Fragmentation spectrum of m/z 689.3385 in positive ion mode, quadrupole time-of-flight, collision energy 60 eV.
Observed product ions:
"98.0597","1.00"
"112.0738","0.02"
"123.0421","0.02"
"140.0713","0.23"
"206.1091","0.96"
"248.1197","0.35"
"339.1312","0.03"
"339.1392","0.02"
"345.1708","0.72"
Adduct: [2M+H]+. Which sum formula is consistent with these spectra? C18H21FN4O2. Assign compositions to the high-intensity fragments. 248.1197 C13H15FN3O+; 206.1091 C11H13FN3+; 98.0597 C5H8NO+. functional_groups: amide; lactam; aniline nitrogen; nitrile; benzene ring; piperazine; aryl fluoride. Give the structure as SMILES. N#Cc1ccc(N2CCN(C(=O)CC3CCCC(=O)N3)CC2)c(F)c1.
